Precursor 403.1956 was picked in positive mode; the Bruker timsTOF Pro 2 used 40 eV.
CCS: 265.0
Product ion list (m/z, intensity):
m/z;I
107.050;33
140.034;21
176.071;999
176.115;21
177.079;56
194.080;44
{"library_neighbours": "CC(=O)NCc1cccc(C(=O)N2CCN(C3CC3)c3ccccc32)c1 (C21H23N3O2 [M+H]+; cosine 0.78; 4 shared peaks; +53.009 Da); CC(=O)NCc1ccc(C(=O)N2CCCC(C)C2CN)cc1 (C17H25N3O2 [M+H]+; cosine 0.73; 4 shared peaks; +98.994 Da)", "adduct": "[M+NH4]+", "neutral_mass": "385.1613", "candidate_formulas": "C18H22F3N3O3 (+1.2 ppm), C16H24F5N3S (+1.7 ppm), C23H28ClNS (-3.4 ppm), C12H25ClFN7O4 (-5.9 ppm), C13H29ClN5O4P (-7.3 ppm); 87 CHNOPSFCl formulas within 10 ppm", "formula": "C18H22F3N3O3", "fragments": "176.071 C10H10NO2+, 107.050 C7H7O+", "groups": "amide, benzene ring, piperidine, trifluoromethyl", "smiles": "CC(=O)Nc1cc(C(=O)NCC2CCN(C(=O)C(F)(F)F)CC2)ccc1C", "name": "3-acetamido-4-methyl-N-{[1-(2,2,2-trifluoroacetyl)piperidin-4-yl]methyl}benzamide"}
